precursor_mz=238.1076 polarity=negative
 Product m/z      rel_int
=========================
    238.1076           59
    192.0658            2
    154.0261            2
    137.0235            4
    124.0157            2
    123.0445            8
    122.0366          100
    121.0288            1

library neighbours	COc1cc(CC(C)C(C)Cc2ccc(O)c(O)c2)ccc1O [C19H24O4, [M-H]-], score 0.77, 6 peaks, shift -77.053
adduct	[M-H]-
candidate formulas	C7H18ClN5O2 (-0.1 ppm), C13H18FNS (+2.0 ppm), C10H19F2NOS (-2.8 ppm), C12H17NO4 (-3.7 ppm); 5 CHNOPSFCl formulas within 5 ppm
formula	C12H17NO4
fragments	123.0445 C7H7O2-, 122.0366 C7H6O2-
class	Benzene and substituted derivatives / Phenethylamines
groups	ester; phenol; primary amine; benzene ring
smiles	CCOC(=O)C(C)(N)Cc1ccc(O)c(O)c1
name	Methyldopate
instrument	Orbitrap ID-X
collision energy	20% (normalized)
